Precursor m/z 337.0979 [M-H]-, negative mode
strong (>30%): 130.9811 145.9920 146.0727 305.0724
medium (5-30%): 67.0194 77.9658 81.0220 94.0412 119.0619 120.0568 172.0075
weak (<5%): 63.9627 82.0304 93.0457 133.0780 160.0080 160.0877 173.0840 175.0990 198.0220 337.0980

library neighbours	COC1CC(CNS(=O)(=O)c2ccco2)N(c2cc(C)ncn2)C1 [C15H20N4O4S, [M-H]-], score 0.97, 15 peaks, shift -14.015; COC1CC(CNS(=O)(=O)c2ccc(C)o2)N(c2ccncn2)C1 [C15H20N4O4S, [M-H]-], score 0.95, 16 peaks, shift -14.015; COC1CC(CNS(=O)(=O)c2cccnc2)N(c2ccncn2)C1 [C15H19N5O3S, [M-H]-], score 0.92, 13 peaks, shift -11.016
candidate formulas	C14H18N4O4S (+0.9 ppm), C22H14N2O2 (-1.0 ppm), C12H23N2O5PS (-4.0 ppm), C16H25Cl2FS (+4.1 ppm); 81 CHNOPSFCl formulas within 10 ppm
formula	C14H18N4O4S
fragments	305.0724 C13H13N4O3S-, 172.0075 C6H6NO3S-, 146.0727 C8H8N3-, 145.9920 C4H4NO3S-, 130.9811 C4H3O3S-, 120.0568 C6H6N3-, 119.0619 C7H7N2-, 94.0412 C4H4N3-
neutral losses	CH4O (methanol) to 305.0724
rdbe	8
smiles	COC1CC(CNS(=O)(=O)c2ccco2)N(c2ccncn2)C1
name	N-{[(2R,4R)-4-methoxy-1-(pyrimidin-4-yl)pyrrolidin-2-yl]methyl}furan-2-sulfonamide
instrument	Bruker timsTOF Pro 2
collision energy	40 eV
ccs	177.9
